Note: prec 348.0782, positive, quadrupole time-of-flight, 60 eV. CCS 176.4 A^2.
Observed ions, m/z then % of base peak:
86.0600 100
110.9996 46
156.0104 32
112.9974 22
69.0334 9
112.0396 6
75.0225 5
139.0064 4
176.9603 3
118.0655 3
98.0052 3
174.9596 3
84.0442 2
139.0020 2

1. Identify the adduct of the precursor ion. [M+H]+
2. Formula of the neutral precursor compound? C13H18ClN3O4S
3. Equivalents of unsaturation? 6
4. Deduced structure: NC(=O)CCCNC(=O)NCCS(=O)(=O)c1ccc(Cl)cc1
